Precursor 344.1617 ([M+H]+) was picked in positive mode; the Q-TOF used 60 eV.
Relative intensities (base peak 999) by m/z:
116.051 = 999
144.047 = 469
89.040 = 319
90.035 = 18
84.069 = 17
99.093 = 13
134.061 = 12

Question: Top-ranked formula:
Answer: C18H21N3O4
Question: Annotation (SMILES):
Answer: N#CCc1cccc(C(=O)N2CCN(C3(C(=O)O)CCOC3)CC2)c1
Question: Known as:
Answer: 3-{4-[3-(cyanomethyl)benzoyl]piperazin-1-yl}oxolane-3-carboxylic acid
